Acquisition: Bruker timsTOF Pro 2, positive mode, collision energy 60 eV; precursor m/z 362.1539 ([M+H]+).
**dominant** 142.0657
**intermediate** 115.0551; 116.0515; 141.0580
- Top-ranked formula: C18H23N3O3S
- Structure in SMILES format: CC(C)CC1C(=O)NCCN1S(=O)(=O)Cc1cccc2cccnc12
